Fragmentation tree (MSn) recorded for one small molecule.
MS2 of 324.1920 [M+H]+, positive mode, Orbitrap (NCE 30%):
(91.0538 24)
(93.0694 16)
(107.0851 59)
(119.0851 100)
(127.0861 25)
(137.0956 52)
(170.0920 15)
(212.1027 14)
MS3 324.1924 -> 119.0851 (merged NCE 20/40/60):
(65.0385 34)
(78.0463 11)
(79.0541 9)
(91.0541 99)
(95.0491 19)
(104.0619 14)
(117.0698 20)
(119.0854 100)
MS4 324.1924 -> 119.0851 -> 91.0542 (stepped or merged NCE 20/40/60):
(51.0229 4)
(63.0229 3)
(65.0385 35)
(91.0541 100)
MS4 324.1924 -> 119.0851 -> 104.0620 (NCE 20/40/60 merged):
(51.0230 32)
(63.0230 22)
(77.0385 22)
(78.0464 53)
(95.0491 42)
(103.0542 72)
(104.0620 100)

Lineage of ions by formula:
C16H26N3O4+ -(C7H15N3O4)-> C9H11+ -(C2H4)-> C7H7+
C16H26N3O4+ -(C7H15N3O4)-> C9H11+ -(CH3)-> C8H8+
Formula	C16H25N3O4
Smiles	CC(C)(C)c1nnc(C(=O)NCC2CCC3(CCOCC3)O2)o1
